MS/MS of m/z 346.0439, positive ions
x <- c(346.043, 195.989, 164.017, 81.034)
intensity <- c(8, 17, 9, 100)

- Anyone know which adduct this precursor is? [M+H]+
- What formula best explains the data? C14H11N5O2S2
- Formula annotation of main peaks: 195.989 C8H6NOS2+, 164.017 C8H6NOS+, 81.034 C5H5O+
- IHD? 12
- Candidate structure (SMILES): c1coc(Cn2nnnc2SCc2csc(-c3ccoc3)n2)c1
- Which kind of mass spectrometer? Bruker timsTOF Pro 2
- Energy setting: 20/40/60 eV combined
- Collision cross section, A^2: 173.7
